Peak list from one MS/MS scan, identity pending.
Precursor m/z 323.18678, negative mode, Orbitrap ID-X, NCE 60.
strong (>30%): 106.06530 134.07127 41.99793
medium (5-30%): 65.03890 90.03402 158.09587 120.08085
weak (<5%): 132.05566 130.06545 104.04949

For [M-H]- the neutral molecule weighs 323.18678 + 1.0073 = 324.1941.
Q: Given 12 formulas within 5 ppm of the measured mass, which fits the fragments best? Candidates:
C14H24F4N4 +1.1 ppm, 50%
C9H22F2N10O -1.7 ppm, 69%
C12H21FN10 +1.8 ppm, 83%
C19H24N4O -2.9 ppm, 100%
Checked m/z 41.99793 again - fits CNO- under C19H24N4O, nothing fits under C12H21FN10.
Fragment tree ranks C19H24N4O first (-2.9 ppm, RDBE 10).
Given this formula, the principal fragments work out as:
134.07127 C7H8N3-, loss of C12H15NO
132.05566 C7H6N3-, loss of C12H17NO
130.06545 C9H8N-, loss of C10H15N3O
120.08085 C8H10N-, loss of C11H13N3O
106.06530 C7H8N-, loss of C12H15N3O
104.04949 C7H6N-, loss of C12H17N3O
90.03402 C6H4N-, loss of C13H19N3O
41.99793 CNO-, loss of C18H23N3; cyanate
Which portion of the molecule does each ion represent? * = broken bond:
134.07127 *NN=Cc1cccc(C)n1
132.05566 *NN=Cc1cccc(C)n1
130.06545 *C(*)Nc1ccc(C)cc1C
120.08085 *Nc1ccc(C)cc1C
Answer: C19H24N4O, c1(C=NNC(=O)C(CC)Nc2ccc(C)cc2C)cccc(C)n1
